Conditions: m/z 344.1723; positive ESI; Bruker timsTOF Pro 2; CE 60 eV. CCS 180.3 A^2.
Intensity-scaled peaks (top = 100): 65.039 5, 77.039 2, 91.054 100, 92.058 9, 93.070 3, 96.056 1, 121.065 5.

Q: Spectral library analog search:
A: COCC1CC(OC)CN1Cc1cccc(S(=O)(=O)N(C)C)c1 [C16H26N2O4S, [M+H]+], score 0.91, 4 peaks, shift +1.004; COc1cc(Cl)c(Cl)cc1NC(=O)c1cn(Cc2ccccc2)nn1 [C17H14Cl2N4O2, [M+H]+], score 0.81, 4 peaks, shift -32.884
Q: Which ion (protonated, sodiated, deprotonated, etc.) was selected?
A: [M+H]+
Q: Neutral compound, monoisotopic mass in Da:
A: 343.1644
Q: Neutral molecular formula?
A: C17H21N5O3
Q: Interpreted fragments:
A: 121.065 C8H9O+, 93.070 C7H9+, 91.054 C7H7+, 65.039 C5H5+
Q: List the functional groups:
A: alcohol; methoxy; nitrile; urea; benzene ring; pyrazole
Q: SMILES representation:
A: COc1ccccc1CN(CCO)C(=O)Nc1ccn(CCC#N)n1
